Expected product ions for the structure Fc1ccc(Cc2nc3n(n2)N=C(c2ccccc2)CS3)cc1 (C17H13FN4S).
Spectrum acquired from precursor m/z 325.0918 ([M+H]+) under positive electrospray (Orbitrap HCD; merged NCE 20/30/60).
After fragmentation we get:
222.050|100% / 325.091|92% / 135.048|78% / 109.045|51% / 240.060|13% / 104.049|6% / 163.066|6% / 98.006|5% / 134.040|4% / 193.023|3% / 136.055|3% / 57.987|3% / 87.001|3% / 117.057|3% / 58.995|2% / 210.050|2%
